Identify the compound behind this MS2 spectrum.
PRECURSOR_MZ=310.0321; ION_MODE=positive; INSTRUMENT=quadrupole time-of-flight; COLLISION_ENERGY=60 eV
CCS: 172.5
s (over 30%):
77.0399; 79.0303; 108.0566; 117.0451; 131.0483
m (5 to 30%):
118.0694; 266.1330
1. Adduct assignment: [M+H]+
2. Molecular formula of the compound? C11H13ClFNO4S
3. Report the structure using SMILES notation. CCCN(CC(=O)O)S(=O)(=O)c1ccc(F)c(Cl)c1
